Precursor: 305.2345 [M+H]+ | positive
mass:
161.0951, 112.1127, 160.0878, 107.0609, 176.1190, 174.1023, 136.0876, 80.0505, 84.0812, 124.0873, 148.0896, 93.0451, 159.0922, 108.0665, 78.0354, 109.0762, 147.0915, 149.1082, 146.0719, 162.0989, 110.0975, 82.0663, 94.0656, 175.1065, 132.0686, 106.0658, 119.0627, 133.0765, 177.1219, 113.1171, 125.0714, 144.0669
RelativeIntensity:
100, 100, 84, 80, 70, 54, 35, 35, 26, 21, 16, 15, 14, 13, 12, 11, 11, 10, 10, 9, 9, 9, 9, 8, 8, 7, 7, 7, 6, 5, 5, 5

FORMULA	C17H28N4O
DIAGNOSTIC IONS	84.0812 = tetrahydropyridinium (piperidine type)
RDBE	6
SMILES	Cc1cnc(N2CCC(OCCN3CCCCC3)C2)nc1C
NAME	4,5-dimethyl-2-{3-[2-(piperidin-1-yl)ethoxy]pyrrolidin-1-yl}pyrimidine
INSTRUMENT	Bruker timsTOF Pro 2
COLLISION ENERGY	60 eV
CCS	169.5
